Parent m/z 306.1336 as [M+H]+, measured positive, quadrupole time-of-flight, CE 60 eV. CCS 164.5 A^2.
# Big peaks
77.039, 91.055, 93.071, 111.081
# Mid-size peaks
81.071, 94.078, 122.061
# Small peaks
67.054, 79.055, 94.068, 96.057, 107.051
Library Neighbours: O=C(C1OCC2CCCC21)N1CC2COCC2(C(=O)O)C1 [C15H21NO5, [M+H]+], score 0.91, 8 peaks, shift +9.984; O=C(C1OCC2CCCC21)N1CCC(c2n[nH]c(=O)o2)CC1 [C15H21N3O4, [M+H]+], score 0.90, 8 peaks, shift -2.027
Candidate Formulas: C16H19NO5 (0.0 ppm), C14H21F2NO2S (+0.7 ppm), C10H20N5O4P (+3.4 ppm); 31 CHNOPSFCl formulas within 10 ppm
Formula: C16H19NO5
Fragments: 111.081 C7H11O+; 93.071 C7H9+; 91.055 C7H7+; 81.071 C6H9+; 77.039 C6H5+
Smiles: O=C(O)C1c2ccoc2CCN1C(=O)C1OCC2CCCC21
